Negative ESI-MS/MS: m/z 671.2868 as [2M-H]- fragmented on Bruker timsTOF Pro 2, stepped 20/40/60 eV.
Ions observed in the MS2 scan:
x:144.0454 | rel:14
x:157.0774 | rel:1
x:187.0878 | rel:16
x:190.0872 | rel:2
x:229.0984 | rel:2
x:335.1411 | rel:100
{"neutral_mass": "336.1474", "formula": "C20H20N2O3", "smiles": "N#Cc1cccc(C2CN(C(=O)CCc3ccc(O)cc3)CCO2)c1"}
